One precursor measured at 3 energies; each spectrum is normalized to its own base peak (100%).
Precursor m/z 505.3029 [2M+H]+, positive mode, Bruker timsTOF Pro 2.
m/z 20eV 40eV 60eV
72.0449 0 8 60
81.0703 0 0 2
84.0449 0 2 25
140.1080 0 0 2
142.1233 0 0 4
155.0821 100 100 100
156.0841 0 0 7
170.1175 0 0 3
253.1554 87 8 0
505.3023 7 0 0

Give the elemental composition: C13H20N2O3
Putative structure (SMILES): CC1(C2CC2)COCCN1C(=O)C1CCC(=O)N1
